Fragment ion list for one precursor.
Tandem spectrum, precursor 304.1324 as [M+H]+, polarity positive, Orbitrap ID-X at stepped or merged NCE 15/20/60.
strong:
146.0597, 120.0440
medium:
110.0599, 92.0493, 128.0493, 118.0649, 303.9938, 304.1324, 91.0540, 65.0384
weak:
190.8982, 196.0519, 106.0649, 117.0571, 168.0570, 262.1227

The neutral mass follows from [M+H]+ as 304.1324 - 1.0073 = 303.1251 Da.
How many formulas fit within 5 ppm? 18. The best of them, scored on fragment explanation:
C10H15F2N7O2 -1.3 ppm, 93%
C15H17F4NO +1.6 ppm, 91%
C13H14FN7O +2.4 ppm, 97%
C20H17NO2 -2.7 ppm, 98%
C11H19FN5O2P -3.0 ppm, 93%
Tie-break: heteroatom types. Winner C20H17NO2 (-2.7 ppm, RDBE 13); runner-up C13H14FN7O needs more element kinds.
Explained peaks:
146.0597 C9H8NO+, loss of C11H10O
128.0493 C9H6N+, loss of C11H12O2
118.0649 C8H8N+, loss of C12H10O2
91.0540 C7H7+, loss of C13H11NO2; benzyl/tropylium
Substructures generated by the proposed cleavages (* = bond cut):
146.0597 *C=Nc1cccc(C(C)=O)c1
The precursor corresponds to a C20H17NO2 species with structure COc1ccc2ccccc2c1C=Nc1cccc(C(C)=O)c1.
